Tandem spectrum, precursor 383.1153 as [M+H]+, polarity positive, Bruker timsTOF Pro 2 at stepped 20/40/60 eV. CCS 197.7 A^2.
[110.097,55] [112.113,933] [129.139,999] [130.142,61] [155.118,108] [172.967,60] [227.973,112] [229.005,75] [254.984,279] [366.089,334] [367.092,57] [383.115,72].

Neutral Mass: 382.1076
Formula: C16H20Cl2N6O
Fragments: 366.089 C16H18Cl2N5O+; 254.984 C9H5Cl2N4O+; 155.118 C8H15N2O+; 129.139 C7H17N2+; 112.113 C7H14N+
Neutral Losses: H3N (ammonia) to 366.089
Smiles: n1cc(Cl)cc(Cl)c1-n1cc(NC(=O)N2CCCC(C)C2CN)cn1
